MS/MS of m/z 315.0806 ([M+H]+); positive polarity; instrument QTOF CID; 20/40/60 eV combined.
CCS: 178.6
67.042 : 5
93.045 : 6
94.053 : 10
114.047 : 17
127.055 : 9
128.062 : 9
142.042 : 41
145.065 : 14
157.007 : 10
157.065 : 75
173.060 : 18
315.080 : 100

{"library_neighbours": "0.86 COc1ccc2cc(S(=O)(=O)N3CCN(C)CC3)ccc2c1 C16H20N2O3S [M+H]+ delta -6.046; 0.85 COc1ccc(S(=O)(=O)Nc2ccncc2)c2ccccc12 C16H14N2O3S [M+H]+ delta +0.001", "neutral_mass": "314.0725", "candidate_formulas": "C16H11F5O (+1.0 ppm), C16H14N2O3S (+2.6 ppm), C12H13F2N4O2P (-3.5 ppm); 68 CHNOPSFCl formulas within 10 ppm", "formula": "C16H14N2O3S", "fragments": "157.065 C11H9O+, 157.007 C5H5N2O2S+, 145.065 C10H9O+, 142.042 C10H6O+, 128.062 C10H8+, 127.055 C10H7+, 114.047 C9H6+, 94.053 C5H6N2+", "smiles": "COc1ccc2cc(S(=O)(=O)Nc3ccncc3)ccc2c1"}
